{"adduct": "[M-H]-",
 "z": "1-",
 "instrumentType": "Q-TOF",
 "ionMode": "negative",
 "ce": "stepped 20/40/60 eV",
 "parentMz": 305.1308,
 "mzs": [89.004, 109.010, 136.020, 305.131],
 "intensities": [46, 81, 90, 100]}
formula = C16H19FN2O3
precursor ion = C16H18FN2O3-
smiles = CC1(C)CC(n2ncc3c(O)ccc(F)c3c2=O)C(C)(C)O1
